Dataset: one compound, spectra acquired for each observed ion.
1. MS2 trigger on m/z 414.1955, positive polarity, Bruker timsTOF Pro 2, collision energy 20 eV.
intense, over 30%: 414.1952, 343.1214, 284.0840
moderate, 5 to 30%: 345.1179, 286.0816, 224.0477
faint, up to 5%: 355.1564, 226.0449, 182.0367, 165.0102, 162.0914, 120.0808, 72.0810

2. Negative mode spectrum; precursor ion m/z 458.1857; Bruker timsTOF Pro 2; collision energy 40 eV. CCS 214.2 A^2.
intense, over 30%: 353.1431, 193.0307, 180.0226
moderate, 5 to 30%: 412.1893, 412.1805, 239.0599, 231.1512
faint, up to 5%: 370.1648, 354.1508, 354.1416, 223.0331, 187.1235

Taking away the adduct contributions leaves 413.1882 from 414.1955 as [M+H]+; 413.1875 from 458.1857 as [M+HCOO]-.
1. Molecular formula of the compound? C23H28ClN3O2
2. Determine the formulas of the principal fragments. from the [M+HCOO]- precursor, 412.1805 C23H27ClN3O2-; 353.1431 C21H22ClN2O-; 239.0599 C11H12ClN2O2-; 231.1512 C14H19N2O-; 180.0226 C9H7ClNO-
3. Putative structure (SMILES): CC(=O)NC(CC(=O)NCC(c1ccccc1)N1CCCC1)c1ccc(Cl)cc1
